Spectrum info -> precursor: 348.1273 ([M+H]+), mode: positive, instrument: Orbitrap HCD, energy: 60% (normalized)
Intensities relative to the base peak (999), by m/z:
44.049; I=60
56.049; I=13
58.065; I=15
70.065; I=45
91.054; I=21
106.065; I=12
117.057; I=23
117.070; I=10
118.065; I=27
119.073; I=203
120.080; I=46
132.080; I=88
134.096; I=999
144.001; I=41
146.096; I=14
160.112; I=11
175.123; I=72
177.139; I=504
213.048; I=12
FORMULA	C18H19ClFN3O
SMILES	Cc1ccccc1N1CCN(C(=O)Nc2ccc(F)c(Cl)c2)CC1
